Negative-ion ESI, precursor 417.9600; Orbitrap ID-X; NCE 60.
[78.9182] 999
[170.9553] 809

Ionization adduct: [M-H]-. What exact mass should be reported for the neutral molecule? 418.9672. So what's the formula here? C17H11BrClN3O3. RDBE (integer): 13. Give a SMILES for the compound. O=C(Nc1ccc(Cl)cc1C(=O)Nc1ccc(Br)cn1)c1ccco1.
